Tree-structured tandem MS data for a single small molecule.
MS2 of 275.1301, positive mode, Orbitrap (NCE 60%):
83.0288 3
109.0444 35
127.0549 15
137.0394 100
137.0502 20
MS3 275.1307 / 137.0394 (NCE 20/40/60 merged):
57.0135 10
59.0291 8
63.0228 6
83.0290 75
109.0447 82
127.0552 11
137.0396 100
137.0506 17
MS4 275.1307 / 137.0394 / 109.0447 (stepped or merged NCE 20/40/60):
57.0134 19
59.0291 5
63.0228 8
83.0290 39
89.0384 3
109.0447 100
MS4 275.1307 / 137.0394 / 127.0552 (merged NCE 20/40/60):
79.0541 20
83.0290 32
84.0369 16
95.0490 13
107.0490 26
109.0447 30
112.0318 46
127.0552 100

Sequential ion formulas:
C14H16FN4O+, minus C6H10N4 gives C8H6FO+, minus CO gives C7H6F+
What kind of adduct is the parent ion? [M+H]+
What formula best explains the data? C14H15FN4O
Candidate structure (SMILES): Cc1cc(C(=O)NC2CC(n3cncn3)C2)ccc1F
